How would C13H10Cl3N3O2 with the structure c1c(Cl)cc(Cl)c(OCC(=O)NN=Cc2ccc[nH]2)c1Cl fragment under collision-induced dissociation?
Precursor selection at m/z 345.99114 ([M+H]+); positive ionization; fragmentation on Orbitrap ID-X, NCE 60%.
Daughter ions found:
<mz>120.04429</mz><i>100</i>
<mz>92.03670</mz><i>70</i>
<mz>93.05711</mz><i>51</i>
<mz>109.06327</mz><i>41</i>
<mz>93.04453</mz><i>39</i>
<mz>92.04926</mz><i>26</i>
<mz>67.04146</mz><i>19</i>
<mz>80.04927</mz><i>15</i>
<mz>94.05238</mz><i>9</i>
<mz>82.05235</mz><i>8</i>
<mz>122.07108</mz><i>7</i>
<mz>60.04424</mz><i>6</i>
<mz>68.04926</mz><i>5</i>
<mz>108.05545</mz><i>5</i>
<mz>107.06006</mz><i>4</i>
<mz>84.03149</mz><i>3</i>
<mz>66.03372</mz><i>3</i>
<mz>81.05712</mz><i>3</i>
<mz>95.06012</mz><i>3</i>
<mz>105.04452</mz><i>3</i>
